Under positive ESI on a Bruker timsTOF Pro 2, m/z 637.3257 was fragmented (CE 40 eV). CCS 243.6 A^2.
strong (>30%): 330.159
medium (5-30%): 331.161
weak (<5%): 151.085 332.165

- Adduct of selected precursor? [2M+Na]+
- What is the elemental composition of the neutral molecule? C16H22FN3O2
- Determine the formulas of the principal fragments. 330.159 C16H22FN3NaO2+
- What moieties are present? amide; urea; benzene ring; pyrrolidine; aryl fluoride
- Predicted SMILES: CNC(=O)C1CCCN1C(=O)NCCCc1cccc(F)c1
